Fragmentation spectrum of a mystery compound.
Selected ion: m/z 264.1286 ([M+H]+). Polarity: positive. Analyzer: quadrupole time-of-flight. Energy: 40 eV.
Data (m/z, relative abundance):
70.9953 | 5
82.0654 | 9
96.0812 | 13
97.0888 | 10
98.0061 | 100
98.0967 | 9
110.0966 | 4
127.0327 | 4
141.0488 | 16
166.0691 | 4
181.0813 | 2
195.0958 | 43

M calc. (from [M+H]+): 264.1286 - 1.0073 = 263.1213 Da
For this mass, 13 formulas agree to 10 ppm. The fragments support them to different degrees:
C9H18FN5OS -1.1 ppm, 100%
C12H17N5S +3.3 ppm, 100%
C9H15F2N5O2 +7.4 ppm, 97%
Equal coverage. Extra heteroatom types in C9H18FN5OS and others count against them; C12H17N5S stands (+3.3 ppm, RDBE 7).
Product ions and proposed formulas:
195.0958 C10H15N2S+, loss of C2H3N3
141.0488 C6H9N2S+, loss of C6H9N3
98.0967 C6H12N+, loss of C6H6N4S
98.0061 C4H4NS+, loss of C8H14N4
97.0888 C6H11N+, loss of C6H7N4S
96.0812 C6H10N+, loss of C6H8N4S
82.0654 C5H8N+, loss of C7H10N4S
Assign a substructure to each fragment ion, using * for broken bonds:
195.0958 *CC1CCCCN1Cc1cscn1
141.0488 *CCN(*)Cc1cscn1
98.0061 *Cc1cscn1
82.0654 *C1CCCCN1*
So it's c1ncn(CC2CCCCN2Cc2cscn2)n1, which fits C12H17N5S.
